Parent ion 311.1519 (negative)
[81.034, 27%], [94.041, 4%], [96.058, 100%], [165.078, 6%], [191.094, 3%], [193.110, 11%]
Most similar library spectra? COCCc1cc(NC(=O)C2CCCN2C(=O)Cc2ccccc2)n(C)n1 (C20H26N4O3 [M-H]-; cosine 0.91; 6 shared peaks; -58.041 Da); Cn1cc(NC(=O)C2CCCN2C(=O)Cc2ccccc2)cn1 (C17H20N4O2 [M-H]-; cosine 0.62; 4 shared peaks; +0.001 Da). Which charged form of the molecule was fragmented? [M-H]-. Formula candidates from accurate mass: C17H20N4O2 (+1.8 ppm), C9H24N6O4S (+3.9 ppm), C10H17FN10O (+6.7 ppm); 32 CHNOPSFCl formulas within 10 ppm. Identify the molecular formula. C17H20N4O2. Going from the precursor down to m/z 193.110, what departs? C8H6O. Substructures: amide; benzene ring; pyrrolidine; pyrazole. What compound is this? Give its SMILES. Cn1nccc1NC(=O)C1CCCN1C(=O)Cc1ccccc1. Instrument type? Bruker timsTOF Pro 2. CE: 60 eV. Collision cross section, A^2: 176.3.
